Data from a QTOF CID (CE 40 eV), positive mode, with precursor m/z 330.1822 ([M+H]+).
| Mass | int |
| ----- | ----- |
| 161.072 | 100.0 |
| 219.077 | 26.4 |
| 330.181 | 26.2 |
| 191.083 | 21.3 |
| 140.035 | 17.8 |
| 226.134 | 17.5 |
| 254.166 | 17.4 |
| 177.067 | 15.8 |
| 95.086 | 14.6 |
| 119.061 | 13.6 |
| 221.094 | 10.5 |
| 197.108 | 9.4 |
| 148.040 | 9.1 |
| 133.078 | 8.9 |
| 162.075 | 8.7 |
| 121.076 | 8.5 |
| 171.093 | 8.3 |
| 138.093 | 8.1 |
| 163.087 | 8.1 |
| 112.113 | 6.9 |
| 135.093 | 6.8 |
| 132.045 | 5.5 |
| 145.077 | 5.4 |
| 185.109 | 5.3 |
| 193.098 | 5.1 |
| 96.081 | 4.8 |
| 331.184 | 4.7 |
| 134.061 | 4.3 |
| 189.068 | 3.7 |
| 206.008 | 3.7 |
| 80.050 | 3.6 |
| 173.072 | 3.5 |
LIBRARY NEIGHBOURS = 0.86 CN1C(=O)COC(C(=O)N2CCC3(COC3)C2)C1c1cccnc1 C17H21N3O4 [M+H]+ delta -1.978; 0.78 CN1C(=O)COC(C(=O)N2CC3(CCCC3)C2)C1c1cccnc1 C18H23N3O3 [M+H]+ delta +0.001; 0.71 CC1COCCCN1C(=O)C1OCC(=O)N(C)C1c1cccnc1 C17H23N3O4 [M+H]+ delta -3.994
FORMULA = C18H23N3O3
PRECURSOR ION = C18H24N3O3+
FRAGMENTS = 219.077 C11H11N2O3+; 191.083 C10H11N2O2+; 161.072 C9H9N2O+
RDBE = 9
SMILES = CN1C(=O)COC(C(=O)N2CCCC23CCC3)C1c1cccnc1
